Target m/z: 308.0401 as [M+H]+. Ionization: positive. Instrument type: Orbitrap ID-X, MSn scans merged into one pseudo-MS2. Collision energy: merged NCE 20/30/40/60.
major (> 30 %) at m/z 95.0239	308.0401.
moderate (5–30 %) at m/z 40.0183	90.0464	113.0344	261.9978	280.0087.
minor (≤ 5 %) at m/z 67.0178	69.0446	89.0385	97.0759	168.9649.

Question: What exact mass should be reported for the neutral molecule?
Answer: 307.0320
Question: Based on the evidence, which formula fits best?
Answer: C13H14BrN3O
Question: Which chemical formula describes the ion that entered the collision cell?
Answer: C13H15BrN3O+
Question: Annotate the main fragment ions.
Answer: 280.0087 C11H11BrN3O+, 261.9978 C11H9BrN3+, 168.9649 C7H6Br+, 95.0239 C4H3N2O+, 90.0464 C7H6+
Question: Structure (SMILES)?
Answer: CCn1nccc1C(=O)Nc1ccc(Br)c(C)c1
